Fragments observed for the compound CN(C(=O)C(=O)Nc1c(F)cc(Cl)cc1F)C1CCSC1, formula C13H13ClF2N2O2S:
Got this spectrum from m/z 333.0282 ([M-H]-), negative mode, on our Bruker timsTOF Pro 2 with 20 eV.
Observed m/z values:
+++, 30-100% | 313.0211 [C13H11ClFN2O2S-] / 169.9809 [C7H2ClFNO-]
++, 5-30% | 333.0285 [C13H12ClF2N2O2S-] / 293.0154 [C13H10ClN2O2S-] / 183.9972 [C8H4ClFNO-]
Ion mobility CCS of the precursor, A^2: 172.9
